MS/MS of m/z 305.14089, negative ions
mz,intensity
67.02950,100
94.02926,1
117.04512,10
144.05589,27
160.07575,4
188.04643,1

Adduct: [M-H]-
Candidate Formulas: C18H18N4O (+0.3 ppm), C12H23ClF4N2 (-1.4 ppm), C8H16F2N10O (+1.6 ppm), C17H22O5 (+4.7 ppm); 13 CHNOPSFCl formulas within 5 ppm
Formula: C18H18N4O
Precursor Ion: C18H17N4O-
Groups: amide, benzene ring, pyridine, pyrazole
Smiles: Cc1cc(C)c(NC(=O)c2ccc(-n3cccn3)nc2)c(C)c1
Instrument: Orbitrap ID-X
Collision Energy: NCE 60
